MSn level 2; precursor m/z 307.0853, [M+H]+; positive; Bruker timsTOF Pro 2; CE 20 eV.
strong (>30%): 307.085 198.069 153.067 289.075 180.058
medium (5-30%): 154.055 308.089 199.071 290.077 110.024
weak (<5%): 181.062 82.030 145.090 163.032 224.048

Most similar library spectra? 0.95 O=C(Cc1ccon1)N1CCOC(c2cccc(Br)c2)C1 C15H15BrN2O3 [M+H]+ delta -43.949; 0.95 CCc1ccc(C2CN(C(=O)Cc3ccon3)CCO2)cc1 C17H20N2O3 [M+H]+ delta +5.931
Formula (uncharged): C15H15ClN2O3
Calculate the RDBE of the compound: 9
Give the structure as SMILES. O=C(Cc1ccon1)N1CCOC(c2cccc(Cl)c2)C1
